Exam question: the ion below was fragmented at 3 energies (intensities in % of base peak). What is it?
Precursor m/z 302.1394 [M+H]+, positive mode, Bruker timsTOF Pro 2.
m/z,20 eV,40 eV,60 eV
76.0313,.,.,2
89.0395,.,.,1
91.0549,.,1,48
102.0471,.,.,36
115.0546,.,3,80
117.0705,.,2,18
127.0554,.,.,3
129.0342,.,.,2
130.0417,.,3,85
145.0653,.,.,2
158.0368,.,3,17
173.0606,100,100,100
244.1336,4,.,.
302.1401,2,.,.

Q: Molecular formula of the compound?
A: C17H19NO4
Q: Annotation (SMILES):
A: CCc1ccc2occ(C(=O)NC3C(=O)OCC3(C)C)c2c1
Q: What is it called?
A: N-(4,4-dimethyl-2-oxooxolan-3-yl)-5-ethyl-1-benzofuran-3-carboxamide
